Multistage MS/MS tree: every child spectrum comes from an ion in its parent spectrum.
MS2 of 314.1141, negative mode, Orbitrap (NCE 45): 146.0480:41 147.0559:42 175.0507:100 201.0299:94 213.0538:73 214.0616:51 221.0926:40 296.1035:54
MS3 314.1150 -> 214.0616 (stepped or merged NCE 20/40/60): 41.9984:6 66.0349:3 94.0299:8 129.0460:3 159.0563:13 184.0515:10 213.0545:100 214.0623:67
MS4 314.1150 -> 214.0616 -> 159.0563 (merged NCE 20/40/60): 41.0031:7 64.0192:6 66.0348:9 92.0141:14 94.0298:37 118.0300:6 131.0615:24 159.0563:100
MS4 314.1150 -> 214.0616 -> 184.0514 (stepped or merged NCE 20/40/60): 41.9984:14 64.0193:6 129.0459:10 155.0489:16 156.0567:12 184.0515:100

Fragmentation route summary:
C16H16N3O4- -(C5H8O2)-> C11H8N3O2- -(C2HNO)-> C9H7N2O-
C16H16N3O4- -(C5H8O2)-> C11H8N3O2- -(CH2O)-> C10H6N3O-
Adduct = [M-H]-
Formula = C16H17N3O4
Smiles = Cc1nc(-c2ccco2)[nH]c(=O)c1C(=O)N1CCC2CC2(O)C1
